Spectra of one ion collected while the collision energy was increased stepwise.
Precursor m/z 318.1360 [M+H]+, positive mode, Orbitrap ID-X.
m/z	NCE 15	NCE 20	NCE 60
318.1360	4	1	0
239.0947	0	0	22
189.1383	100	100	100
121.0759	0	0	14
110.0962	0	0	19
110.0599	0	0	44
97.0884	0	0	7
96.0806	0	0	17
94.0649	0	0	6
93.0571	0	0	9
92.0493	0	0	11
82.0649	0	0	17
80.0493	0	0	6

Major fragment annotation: 239.0947 C12H16ClN2O+, 189.1383 C12H17N2+, 121.0759 C7H9N2+, 110.0962 C7H12N+, 110.0599 C6H8NO+, 96.0806 C6H10N+, 92.0493 C6H6N+, 82.0649 C5H8N+
Molecular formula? C17H20ClN3O
Structure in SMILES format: Clc1cnccc1OCC1CCN(Cc2ccccn2)CC1
Chemical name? 3-chloro-4-({1-[(pyridin-2-yl)methyl]piperidin-4-yl}methoxy)pyridine
